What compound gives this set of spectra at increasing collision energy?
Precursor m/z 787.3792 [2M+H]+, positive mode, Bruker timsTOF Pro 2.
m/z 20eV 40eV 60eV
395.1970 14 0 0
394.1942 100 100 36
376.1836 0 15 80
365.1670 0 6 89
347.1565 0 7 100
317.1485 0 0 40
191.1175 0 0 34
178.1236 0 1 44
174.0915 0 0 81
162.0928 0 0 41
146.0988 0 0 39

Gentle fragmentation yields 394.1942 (C20H26F2N3O3+) as the main ion, while stronger fragmentation makes 347.1565 (C19H21F2N2O2+) the main ion.
{"formula": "C20H25F2N3O3", "smiles": "CC(=O)NCC12CC(C(=O)NCc3cc(F)cc(F)c3)(C1)C1(CCNCC1)O2"}
